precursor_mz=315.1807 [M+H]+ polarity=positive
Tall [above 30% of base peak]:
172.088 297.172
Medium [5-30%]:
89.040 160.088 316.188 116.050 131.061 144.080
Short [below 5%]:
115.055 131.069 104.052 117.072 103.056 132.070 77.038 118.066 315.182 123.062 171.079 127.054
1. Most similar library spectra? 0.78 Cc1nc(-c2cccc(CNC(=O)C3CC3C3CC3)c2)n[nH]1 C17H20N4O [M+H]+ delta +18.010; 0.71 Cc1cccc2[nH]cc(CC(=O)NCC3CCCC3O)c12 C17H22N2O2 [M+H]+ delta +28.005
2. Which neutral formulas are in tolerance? C12H22F4N4O (+1.4 ppm), C13H27FO7 (-2.1 ppm), C17H22N4O2 (-2.7 ppm); 29 CHNOPSFCl formulas within 10 ppm
3. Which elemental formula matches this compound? C17H22N4O2
4. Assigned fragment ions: 297.172 C17H21N4O+; 172.088 C10H10N3+; 160.088 C9H10N3+; 116.050 C8H6N+; 89.040 C7H5+
5. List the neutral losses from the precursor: H2O (water) to 297.172
6. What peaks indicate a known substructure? 77.038 = phenyl
7. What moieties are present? amide; alcohol; benzene ring
8. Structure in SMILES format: Cc1nc(-c2cccc(CNC(=O)C3CCC(O)CC3)c2)n[nH]1
9. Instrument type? Bruker timsTOF Pro 2
10. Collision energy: 20/40/60 eV combined
11. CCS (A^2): 170.1
